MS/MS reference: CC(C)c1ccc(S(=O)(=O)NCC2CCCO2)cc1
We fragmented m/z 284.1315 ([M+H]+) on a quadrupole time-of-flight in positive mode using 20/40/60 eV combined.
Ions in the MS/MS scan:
# +++, >30%
84.081 [C5H10N+], 91.054 [C7H7+], 119.086 [C9H11+], 183.048 [C9H11O2S+]
# ++, 5-30%
85.065 [C5H9O+], 117.070 [C9H9+], 200.075 [C9H14NO2S+], 284.132 [C14H22NO3S+]
